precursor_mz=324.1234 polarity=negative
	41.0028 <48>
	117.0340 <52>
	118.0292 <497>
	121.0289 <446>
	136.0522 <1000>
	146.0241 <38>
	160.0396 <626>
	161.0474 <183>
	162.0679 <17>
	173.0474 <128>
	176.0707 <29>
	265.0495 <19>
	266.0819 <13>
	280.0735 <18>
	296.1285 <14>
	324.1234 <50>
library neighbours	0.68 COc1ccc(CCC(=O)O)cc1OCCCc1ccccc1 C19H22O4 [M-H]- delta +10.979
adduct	[M-H]-
candidate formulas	C11H23N3O6S (-0.2 ppm), C14H20ClN5O2 (+0.4 ppm), C19H19NO4 (-2.3 ppm), C10H21FN5O4P (-2.6 ppm), C12H24FN3O2S2 (+3.9 ppm); 24 CHNOPSFCl formulas within 5 ppm
formula	C19H19NO4
fragments	173.0474 C10H7NO2-, 161.0474 C9H7NO2-, 160.0396 C9H6NO2-, 136.0522 C8H8O2-, 121.0289 C7H5O2-
name	4-{[2-(3,4-dimethoxyphenyl)ethyl]amino}-2H-chromen-2-one
smiles	COc1ccc(CCNc2cc(=O)oc3ccccc23)cc1OC
instrument	Orbitrap ID-X
collision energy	NCE 45
